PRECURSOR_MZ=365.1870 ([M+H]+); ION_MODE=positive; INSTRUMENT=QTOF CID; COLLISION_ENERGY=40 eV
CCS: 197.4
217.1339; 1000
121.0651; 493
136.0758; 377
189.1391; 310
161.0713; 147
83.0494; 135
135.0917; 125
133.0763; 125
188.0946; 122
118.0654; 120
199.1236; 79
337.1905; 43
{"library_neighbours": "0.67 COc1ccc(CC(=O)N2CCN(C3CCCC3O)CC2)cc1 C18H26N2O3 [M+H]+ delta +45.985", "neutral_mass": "364.1787", "candidate_formulas": "C12H25FN8O2S (-2.2 ppm), C22H24N2O3 (+2.8 ppm), C16H26F2N2O5 (-3.4 ppm); 58 CHNOPSFCl formulas within 10 ppm", "formula": "C22H24N2O3", "fragments": "217.1339 C13H17N2O+, 189.1391 C12H17N2+, 161.0713 C9H9N2O+, 136.0758 C8H10NO+, 135.0917 C8H11N2+, 133.0763 C8H9N2+, 121.0651 C8H9O+, 83.0494 C5H7O+", "groups": "amide; methoxy; benzene ring", "smiles": "COc1cccc(CC(=O)N2CCc3ccc(NC(=O)C4(C)CC4)cc32)c1"}
